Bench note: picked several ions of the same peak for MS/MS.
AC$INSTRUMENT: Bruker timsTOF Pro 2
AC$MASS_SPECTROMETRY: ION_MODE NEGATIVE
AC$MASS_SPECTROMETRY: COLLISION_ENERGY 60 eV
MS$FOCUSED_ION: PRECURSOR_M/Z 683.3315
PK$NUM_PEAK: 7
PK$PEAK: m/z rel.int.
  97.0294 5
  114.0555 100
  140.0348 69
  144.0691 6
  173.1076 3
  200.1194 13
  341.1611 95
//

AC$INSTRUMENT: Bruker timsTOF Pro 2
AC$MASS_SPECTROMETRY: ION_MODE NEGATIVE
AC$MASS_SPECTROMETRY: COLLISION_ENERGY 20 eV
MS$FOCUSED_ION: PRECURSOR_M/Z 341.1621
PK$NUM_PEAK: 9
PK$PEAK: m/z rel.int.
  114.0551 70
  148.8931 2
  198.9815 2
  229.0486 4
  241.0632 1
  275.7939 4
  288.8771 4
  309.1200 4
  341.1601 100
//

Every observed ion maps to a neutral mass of 342.1694 from 683.3315 as [2M-H]-, 342.1694 from 341.1621 as [M-H]-.
FORMULA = C18H22N4O3
FRAGMENTS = from the [M-H]- precursor, 114.0551 C5H8NO2-
SMILES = CCc1c(NC(=O)NC2CC(C(=O)O)C2)cnn1-c1ccccc1C
